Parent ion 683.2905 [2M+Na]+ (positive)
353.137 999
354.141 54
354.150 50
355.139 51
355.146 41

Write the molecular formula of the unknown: C17H19FN4O2. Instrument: Bruker timsTOF Pro 2. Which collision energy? 20 eV.
